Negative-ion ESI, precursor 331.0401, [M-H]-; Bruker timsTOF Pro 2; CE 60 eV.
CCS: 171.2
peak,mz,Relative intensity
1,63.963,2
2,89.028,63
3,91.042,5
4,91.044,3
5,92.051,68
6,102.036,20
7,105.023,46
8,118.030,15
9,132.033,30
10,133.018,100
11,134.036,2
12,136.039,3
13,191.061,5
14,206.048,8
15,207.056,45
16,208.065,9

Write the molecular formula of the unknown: C15H12N2O5S
Deduced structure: COc1cc(C#N)ccc1S(=O)(=O)Nc1cccc(C(=O)O)c1
Proposed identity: 3-(4-cyano-2-methoxybenzenesulfonamido)benzoic acid
